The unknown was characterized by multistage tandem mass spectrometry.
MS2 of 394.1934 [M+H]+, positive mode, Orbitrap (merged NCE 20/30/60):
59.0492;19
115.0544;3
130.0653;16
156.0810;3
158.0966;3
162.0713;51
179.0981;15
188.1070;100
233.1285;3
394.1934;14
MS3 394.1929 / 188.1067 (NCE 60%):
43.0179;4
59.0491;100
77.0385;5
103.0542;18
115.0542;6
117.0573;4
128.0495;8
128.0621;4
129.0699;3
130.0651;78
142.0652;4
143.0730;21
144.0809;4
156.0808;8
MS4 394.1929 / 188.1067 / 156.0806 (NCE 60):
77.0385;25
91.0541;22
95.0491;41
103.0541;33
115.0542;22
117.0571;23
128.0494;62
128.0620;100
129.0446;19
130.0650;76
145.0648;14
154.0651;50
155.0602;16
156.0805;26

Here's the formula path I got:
C23H25FN3O2+, minus C11H11FN2O gives C12H14NO+, minus CH4O gives C11H10N+
formula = C23H24FN3O2
smiles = c1cccc2c(CC(=O)NCCc3c[nH]c4ccc(F)cc34)cn(CCOC)c12
